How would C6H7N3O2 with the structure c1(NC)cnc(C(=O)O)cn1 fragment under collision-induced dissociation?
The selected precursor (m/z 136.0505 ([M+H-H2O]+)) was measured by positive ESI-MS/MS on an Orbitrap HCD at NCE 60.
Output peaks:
TALL (>30%) | 54.0339, 66.0213
MEDIUM (5-30%) | 52.0183, 81.0449
